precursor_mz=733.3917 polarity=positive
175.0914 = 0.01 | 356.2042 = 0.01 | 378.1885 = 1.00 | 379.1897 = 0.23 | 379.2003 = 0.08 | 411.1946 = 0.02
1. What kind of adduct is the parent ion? [2M+Na]+
2. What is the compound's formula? C19H25N5O2
3. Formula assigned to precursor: C38H50N10NaO4+
4. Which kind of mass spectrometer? Bruker timsTOF Pro 2
5. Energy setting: stepped 20/40/60 eV
